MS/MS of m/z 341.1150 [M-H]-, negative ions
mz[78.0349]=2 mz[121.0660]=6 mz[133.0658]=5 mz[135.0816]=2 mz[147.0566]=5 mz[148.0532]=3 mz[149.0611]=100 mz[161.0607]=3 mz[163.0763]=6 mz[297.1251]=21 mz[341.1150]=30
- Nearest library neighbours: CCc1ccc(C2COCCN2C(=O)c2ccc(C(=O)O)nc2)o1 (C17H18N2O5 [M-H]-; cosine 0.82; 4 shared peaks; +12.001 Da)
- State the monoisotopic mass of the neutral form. 342.1216
- Formulas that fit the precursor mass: C18H18N2O5 (+2.1 ppm), C10H19F5N2O5 (+2.5 ppm), C14H28FO2PS2 (-8.7 ppm); 76 CHNOPSFCl formulas within 10 ppm
- Anyone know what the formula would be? C18H18N2O5
- Which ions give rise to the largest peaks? 297.1251 C17H17N2O3-; 163.0763 C10H11O2-; 149.0611 C9H9O2-
- Compound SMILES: CC(C)(CNC(=O)c1cccc(C(=O)O)n1)c1ccc2c(c1)OCO2
- Which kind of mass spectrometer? Bruker timsTOF Pro 2
- Collision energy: stepped 20/40/60 eV
- Collision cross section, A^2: 179.2
